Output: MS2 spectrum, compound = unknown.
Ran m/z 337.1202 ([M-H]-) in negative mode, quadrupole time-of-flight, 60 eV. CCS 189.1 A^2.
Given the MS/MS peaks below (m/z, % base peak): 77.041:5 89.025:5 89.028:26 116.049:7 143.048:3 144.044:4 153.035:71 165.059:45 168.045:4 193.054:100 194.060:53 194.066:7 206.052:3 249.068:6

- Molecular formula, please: C19H18N2O4
- Which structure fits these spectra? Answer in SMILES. C1OCCOC1CNC(=O)c1ccc2noc(-c3ccccc3)c2c1
